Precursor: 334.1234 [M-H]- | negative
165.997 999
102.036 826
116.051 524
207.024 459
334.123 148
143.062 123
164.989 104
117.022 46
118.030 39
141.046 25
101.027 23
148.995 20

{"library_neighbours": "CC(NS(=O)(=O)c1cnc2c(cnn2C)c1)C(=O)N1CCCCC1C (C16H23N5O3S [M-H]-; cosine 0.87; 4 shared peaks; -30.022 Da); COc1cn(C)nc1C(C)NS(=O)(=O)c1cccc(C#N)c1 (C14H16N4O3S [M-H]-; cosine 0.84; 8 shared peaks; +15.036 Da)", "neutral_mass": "335.1304", "candidate_formulas": "C16H21N3O3S (+0.9 ppm), C13H25ClF3NOS (+2.8 ppm), C13H19F2N3O5 (+4.2 ppm), C9H18FN9O2S (+5.5 ppm); 57 CHNOPSFCl formulas within 10 ppm", "formula": "C16H21N3O3S", "fragments": "207.024 C9H7N2O2S-, 165.997 C7H4NO2S-, 102.036 C7H4N-", "rdbe": "8", "smiles": "CC(NS(=O)(=O)c1cccc(C#N)c1)C(=O)N1CCCCC1C", "instrument": "Bruker timsTOF Pro 2", "collision_energy": "40 eV", "ccs": "177.9"}
